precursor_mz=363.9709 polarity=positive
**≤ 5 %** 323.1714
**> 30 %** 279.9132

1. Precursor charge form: [M+H]+
2. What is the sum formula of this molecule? C11H11ClIN3O
3. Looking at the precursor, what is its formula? C11H12ClIN3O+
4. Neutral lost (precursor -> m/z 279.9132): C5H8O
5. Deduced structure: Clc1ccc2c(n1)c(I)nn2C1CCCCO1
6. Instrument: Orbitrap ID-X
7. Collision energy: NCE 20
